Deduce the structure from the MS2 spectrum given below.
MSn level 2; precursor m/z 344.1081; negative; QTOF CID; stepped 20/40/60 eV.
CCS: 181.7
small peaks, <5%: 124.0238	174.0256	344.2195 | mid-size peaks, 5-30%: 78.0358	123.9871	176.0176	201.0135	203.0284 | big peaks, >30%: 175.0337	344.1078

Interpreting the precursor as [M-H]- gives M = 344.1081 + 1.0073, i.e. 345.1154 Da.
Only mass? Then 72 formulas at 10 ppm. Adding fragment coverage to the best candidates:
C12H22F2NO6P +0.3 ppm, 100%
C17H19N3O3S +1.9 ppm, 100%
C14H17F2N3O5 +5.1 ppm, 100%
Tie-break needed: C17H19N3O3S = C14H17F2N3O5 on fragment coverage. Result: C17H19N3O3S (+1.9 ppm, RDBE 10).
Breaking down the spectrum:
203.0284 C10H7N2OS-, loss of C7H11NO2
201.0135 C10H5N2OS-, loss of C7H13NO2
176.0176 C9H6NOS-, loss of C8H12N2O2
175.0337 C9H7N2S-, loss of C8H11NO3
123.9871 C5H2NOS-, loss of C12H16N2O2
What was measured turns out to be O=C(Nc1ccsc1C(=O)NCC1CCCCO1)c1ccncc1, i.e. C17H19N3O3S.
